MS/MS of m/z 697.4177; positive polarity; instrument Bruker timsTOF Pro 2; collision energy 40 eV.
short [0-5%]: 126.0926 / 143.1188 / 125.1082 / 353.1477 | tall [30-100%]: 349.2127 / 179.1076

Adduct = [2M+H]+
Neutral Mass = 348.2049
Formula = C19H28N2O4
Smiles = COc1ccc(C(C)(C)C(=O)NC2CCC(=O)NC2(C)C)cc1OC
